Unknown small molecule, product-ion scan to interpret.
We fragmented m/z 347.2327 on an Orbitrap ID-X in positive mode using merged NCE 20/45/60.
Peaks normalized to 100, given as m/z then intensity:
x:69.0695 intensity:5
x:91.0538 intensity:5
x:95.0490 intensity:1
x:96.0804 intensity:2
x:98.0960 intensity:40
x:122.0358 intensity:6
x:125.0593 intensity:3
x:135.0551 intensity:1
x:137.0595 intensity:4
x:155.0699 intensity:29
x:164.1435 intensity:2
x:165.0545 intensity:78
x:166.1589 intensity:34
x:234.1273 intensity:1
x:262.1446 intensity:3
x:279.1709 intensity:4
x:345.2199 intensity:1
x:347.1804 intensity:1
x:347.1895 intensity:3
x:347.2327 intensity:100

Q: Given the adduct [M+H]+, what is the neutral mass? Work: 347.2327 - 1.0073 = 346.2254 Da.
Neutral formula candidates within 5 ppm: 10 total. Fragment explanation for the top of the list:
C18H32F2N2S 0.0 ppm, 92%
C20H30N2O3 -0.6 ppm, 99%
C15H31ClN6O +1.8 ppm, 58%
C13H30N8OS -2.6 ppm, 79%
m/z 122.0358 -> C7H6O2+ (from C20H30N2O3); no match within C18H32F2N2S.
Result: C20H30N2O3 explains the most MS/MS signal at -0.6 ppm, RDBE 7.
Going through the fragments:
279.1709 C15H23N2O3+, loss of C5H8
262.1446 C15H20NO3+, loss of C5H11N
166.1589 C11H20N+, loss of C9H11NO3
165.0545 C9H9O3+, loss of C11H22N2
137.0595 C8H9O2+, loss of C12H22N2O
122.0358 C7H6O2+, loss of C13H25N2O
98.0960 C6H12N+, loss of C14H19NO3
91.0538 C7H7+, loss of C13H24N2O3
69.0695 C5H9+, loss of C15H22N2O3
Candidate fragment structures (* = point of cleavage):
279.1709 *N1CCC(CNC(=O)c2cc(OC)cc(OC)c2)CC1
262.1446 *CCC(CC*)CNC(=O)c1cc(OC)cc(OC)c1
166.1589 *CC1CCN(C2CCCC2)CC1
165.0545 *C(=O)c1cc(OC)cc(OC)c1
Everything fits COc1cc(OC)cc(C(=O)NCC2CCN(C3CCCC3)CC2)c1, a C20H30N2O3 molecule.
